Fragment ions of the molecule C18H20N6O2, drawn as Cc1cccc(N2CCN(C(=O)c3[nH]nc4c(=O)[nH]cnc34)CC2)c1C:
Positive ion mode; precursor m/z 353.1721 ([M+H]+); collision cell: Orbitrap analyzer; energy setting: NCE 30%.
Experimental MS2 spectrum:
**strong [> 30 %]** 206.0684 [C8H8N5O2+] 232.0841 [C10H10N5O2+] 310.1322 [C16H16N5O2+] 353.1736 [C18H21N6O2+]
**medium [5–30 %]** 148.1126 [C10H14N+]
